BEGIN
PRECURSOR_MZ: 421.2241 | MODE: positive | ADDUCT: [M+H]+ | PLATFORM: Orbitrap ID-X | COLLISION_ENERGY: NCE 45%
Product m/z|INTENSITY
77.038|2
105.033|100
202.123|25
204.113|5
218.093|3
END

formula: C24H28N4O3
precursor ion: C24H29N4O3+
smiles: COCCn1c(NC(=O)C2(C)CCCN(C(=O)c3ccccc3)C2)nc2ccccc21
